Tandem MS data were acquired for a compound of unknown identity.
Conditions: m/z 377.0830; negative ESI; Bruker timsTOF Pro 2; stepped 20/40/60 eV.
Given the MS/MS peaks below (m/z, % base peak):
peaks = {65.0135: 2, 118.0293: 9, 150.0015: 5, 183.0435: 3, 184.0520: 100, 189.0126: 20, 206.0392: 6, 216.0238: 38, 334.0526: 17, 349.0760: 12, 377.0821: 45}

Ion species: [M-H]-. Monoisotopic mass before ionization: 378.0899. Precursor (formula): C18H13N6O2S-. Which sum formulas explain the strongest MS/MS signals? 216.0238 C10H6N3OS-, 189.0126 C9H5N2OS-, 118.0293 C7H4NO-. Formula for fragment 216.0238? C10H6N3OS-. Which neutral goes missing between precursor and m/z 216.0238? C8H7N3O. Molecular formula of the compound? C18H14N6O2S. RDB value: 15. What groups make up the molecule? amide, methoxy, benzene ring. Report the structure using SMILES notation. COc1ccc(-c2nsc(NC(=O)c3ccccc3-n3ccnn3)n2)cc1.
